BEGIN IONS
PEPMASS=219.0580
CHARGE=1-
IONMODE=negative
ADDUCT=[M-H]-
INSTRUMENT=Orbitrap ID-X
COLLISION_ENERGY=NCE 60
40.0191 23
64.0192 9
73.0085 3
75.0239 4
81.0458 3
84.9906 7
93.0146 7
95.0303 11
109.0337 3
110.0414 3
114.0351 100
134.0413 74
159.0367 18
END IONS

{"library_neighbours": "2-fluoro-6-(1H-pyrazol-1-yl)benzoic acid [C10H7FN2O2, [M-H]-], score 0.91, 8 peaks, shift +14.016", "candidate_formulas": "C13H13ClO (-1.0 ppm), C6H12F4N2S (-2.1 ppm), C11H9FN2O2 (+2.1 ppm), C8H13ClF4 (+4.9 ppm); 6 CHNOPSFCl formulas within 5 ppm", "formula": "C11H9FN2O2", "precursor_ion": "C11H8FN2O2-", "fragments": "159.0367 C9H4FN2-, 95.0303 C6H4F-, 93.0146 C6H2F-, 81.0458 C4H5N2-, 75.0239 C6H3-, 64.0192 C4H2N-", "rdbe": "8", "smiles": "Cc1nn(-c2cccc(F)c2)cc1C(=O)O", "name": "1-(3-fluorophenyl)-3-methyl-1H-pyrazole-4-carboxylic acid"}
